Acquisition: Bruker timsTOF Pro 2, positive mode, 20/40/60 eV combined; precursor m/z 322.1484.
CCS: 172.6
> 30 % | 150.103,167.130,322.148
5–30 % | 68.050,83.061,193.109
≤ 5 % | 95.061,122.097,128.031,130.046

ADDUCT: [M+H]+
FRAGMENTS: 193.109 C9H13N4O+, 150.103 C8H12N3+, 83.061 C4H7N2+, 68.050 C4H6N+
FORMULA: C15H17F2N5O
RDBE: 9
GROUPS: urea, benzene ring, aryl fluoride
SMILES: CCc1nc2n(n1)CCCC2NC(=O)Nc1cccc(F)c1F
